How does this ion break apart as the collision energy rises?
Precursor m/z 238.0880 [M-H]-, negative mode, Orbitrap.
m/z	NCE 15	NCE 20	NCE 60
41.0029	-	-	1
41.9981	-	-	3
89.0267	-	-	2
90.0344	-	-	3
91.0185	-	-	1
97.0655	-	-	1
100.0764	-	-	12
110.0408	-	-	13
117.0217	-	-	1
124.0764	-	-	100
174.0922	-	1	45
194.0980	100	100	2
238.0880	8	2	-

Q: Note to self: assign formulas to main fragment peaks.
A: 194.0980 C11H13FNO-, 174.0922 C11H12NO-, 110.0408 C6H5FN-, 100.0764 C5H10NO-
Q: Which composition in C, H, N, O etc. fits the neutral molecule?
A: C12H14FNO3
Q: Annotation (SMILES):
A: CC(C)(C)C(=O)Nc1ccc(F)c(C(=O)O)c1
